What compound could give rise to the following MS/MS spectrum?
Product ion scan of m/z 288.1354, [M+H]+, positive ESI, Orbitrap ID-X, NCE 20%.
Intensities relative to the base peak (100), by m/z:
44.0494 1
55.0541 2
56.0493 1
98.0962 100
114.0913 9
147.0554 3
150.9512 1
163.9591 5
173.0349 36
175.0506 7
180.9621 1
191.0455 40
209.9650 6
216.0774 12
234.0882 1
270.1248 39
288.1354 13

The [M+H]+ assignment implies a neutral mass of 288.1354 - 1.0073 = 287.1281 Da.
Of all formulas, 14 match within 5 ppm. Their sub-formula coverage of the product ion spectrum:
C8H23ClN5O2P +1.2 ppm, 94%
C8H17N9OS +1.6 ppm, 95%
C15H17N3O3 +3.9 ppm, 95%
Parsimony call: C15H17N3O3 (+3.9 ppm, RDBE 9) beats C8H17N9OS, which covers the fragments equally but needs more heteroatom kinds.
Which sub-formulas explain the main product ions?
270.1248 C15H16N3O2+, loss of water (H2O)
216.0774 C11H10N3O2+, loss of C4H8O
175.0506 C9H7N2O2+, loss of C6H11NO
173.0349 C9H5N2O2+, loss of C6H13NO
114.0913 C6H12NO+, loss of C9H6N2O2
98.0962 C6H12N+, loss of C9H6N2O3
Spectrum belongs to N-cyclobutyl-N-(2-hydroxyethyl)-4-oxo-4H-pyrido[1,2-a]pyrimidine-3-carboxamide (C15H17N3O3); structure given as O=C(c1cnc2ccccn2c1=O)N(CCO)C1CCC1.
